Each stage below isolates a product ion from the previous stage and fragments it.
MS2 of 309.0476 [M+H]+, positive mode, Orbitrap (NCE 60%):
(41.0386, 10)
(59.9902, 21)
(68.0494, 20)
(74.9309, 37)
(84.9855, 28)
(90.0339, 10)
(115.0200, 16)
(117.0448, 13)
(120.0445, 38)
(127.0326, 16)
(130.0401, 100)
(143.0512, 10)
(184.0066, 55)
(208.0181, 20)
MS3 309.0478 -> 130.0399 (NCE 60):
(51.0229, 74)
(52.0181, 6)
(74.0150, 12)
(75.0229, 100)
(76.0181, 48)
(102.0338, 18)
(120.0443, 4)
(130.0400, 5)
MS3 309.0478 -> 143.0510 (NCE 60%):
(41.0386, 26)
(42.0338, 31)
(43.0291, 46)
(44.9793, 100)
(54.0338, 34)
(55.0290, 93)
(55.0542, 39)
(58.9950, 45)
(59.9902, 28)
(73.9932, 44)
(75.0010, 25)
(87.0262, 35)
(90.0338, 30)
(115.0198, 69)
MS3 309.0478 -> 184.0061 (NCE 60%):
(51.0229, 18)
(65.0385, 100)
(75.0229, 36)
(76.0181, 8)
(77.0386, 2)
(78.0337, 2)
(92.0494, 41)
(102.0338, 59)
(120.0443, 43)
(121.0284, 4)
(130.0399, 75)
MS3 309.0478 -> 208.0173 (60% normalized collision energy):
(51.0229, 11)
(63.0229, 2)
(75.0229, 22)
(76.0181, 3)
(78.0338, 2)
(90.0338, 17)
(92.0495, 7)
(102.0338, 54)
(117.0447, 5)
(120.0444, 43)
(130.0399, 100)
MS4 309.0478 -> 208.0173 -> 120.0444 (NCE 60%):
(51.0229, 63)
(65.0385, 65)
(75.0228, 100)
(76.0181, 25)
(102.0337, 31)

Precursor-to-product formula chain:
C12H13N4O2S2+ -(C7H4NO2S)-> C5H9N3S+
formula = C12H12N4O2S2
smiles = CCCc1nnc(NC2=NS(=O)(=O)c3ccccc32)s1
